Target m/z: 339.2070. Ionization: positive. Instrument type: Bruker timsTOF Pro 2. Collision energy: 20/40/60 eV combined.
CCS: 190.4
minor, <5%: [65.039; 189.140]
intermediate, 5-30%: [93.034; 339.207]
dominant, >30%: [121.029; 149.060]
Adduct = [M+H]+
Neutral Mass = 338.1994
Formula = C21H26N2O2
Fragments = 149.060 C9H9O2+, 121.029 C7H5O2+, 93.034 C6H5O+
Groups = amide, tertiary amine, benzene ring, piperazine
Name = 1-(4-ethoxybenzoyl)-4-(2-phenylethyl)piperazine
Smiles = CCOc1ccc(C(=O)N2CCN(CCc3ccccc3)CC2)cc1
